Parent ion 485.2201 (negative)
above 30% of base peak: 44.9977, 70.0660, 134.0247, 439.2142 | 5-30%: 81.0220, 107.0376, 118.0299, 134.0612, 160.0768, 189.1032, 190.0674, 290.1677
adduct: [M+HCOO]-
formula: C24H29FN4O3
smiles: COc1ccc(NC(=O)N2CCCN(C3CCN(Cc4ccc(F)cc4)C3=O)CC2)cc1
name: 4-{1-[(4-FLUOROPHENYL)METHYL]-2-OXOPYRROLIDIN-3-YL}-N-(4-METHOXYPHENYL)-1,4-DIAZEPANE-1-CARBOXAMIDE
instrument: Orbitrap ID-X, MSn scans merged into one pseudo-MS2
collision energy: stepped or merged NCE 15/20/40/60
